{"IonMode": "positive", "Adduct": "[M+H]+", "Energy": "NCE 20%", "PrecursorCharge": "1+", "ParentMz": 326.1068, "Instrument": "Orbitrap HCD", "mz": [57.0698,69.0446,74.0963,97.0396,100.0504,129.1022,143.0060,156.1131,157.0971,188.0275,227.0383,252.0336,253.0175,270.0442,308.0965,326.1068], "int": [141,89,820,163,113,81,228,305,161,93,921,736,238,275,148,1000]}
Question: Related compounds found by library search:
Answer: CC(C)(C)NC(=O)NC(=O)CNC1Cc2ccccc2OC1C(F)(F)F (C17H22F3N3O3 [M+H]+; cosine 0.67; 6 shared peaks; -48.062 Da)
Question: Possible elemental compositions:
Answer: C12H20FNO6S (0.0 ppm), C15H17ClFN3O2 (+0.6 ppm), C11H18F2N3O4P (-2.4 ppm), C15H19NO5S (+3.5 ppm); 28 CHNOPSFCl formulas within 5 ppm
Question: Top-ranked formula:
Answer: C15H17ClFN3O2
Question: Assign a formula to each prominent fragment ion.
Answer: 270.0442 C11H10ClFN3O2+, 253.0175 C11H7ClFN2O2+, 252.0336 C11H8ClFN3O+, 227.0383 C10H9ClFN2O+, 156.1131 C7H14N3O+, 143.0060 C7H5ClF+, 97.0396 C4H5N2O+, 74.0963 C4H12N+
Question: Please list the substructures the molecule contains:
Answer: amide, benzene ring, aryl fluoride, aryl chloride
Question: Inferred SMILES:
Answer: CCCCNC(=O)Cc1noc(Cc2ccc(F)cc2Cl)n1
